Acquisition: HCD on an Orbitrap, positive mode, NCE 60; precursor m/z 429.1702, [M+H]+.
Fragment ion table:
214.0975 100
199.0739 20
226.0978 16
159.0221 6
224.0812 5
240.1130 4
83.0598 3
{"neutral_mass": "428.1631", "precursor_ion": "C20H25N6O3S+", "formula": "C20H24N6O3S", "smiles": "COc1ccccc1-c1ccc(N2CC(N(C)S(=O)(=O)c3c(C)n[nH]c3C)C2)nn1"}
